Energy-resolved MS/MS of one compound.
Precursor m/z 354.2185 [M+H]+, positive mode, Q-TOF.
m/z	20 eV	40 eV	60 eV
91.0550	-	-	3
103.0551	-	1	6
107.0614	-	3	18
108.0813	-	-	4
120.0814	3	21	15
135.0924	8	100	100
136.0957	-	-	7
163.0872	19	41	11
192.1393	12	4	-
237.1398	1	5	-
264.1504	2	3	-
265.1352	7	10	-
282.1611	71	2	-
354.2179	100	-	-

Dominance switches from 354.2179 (C21H28N3O2+) to 135.0924 (C8H11N2+) across the collision energy range.
formula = C21H27N3O2
smiles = N1(C(=O)Cc2n[nH]c3c2CCCC3)CC(c2ccccc2)OCC1(C)C
